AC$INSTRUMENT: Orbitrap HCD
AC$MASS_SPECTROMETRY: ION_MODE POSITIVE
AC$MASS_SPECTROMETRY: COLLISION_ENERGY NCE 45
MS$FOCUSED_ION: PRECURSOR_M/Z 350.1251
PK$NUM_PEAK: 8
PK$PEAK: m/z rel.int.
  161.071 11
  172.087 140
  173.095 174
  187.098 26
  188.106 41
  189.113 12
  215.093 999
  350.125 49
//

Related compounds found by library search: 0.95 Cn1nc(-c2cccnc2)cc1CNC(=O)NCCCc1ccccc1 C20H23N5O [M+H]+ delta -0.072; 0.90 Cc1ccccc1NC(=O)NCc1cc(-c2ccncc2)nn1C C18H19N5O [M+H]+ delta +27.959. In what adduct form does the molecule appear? [M+H]+. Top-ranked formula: C18H15N5O3. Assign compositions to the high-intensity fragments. 215.093 C11H11N4O+; 173.095 C10H11N3+; 172.087 C10H10N3+. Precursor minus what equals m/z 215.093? C7H5NO2. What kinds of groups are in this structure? amide, pyridine, furan, pyrazole. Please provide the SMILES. Cn1nc(-c2ccncc2)cc1CNC(=O)c1cc(-c2ccco2)on1.
